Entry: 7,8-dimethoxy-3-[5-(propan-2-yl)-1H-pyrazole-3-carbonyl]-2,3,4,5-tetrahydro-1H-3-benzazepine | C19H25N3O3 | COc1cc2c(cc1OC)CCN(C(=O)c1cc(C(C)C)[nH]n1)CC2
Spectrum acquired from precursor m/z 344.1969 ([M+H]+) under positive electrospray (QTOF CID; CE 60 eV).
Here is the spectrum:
INTENSE (over 30%)	137.072 [C7H9N2O+]
MODERATE (5 to 30%)	94.053 [C5H6N2+] / 122.048 [C6H6N2O+] / 164.083 [C8H10N3O+]
FAINT (up to 5%)	179.107 [C11H15O2+]
Collision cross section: 185.0
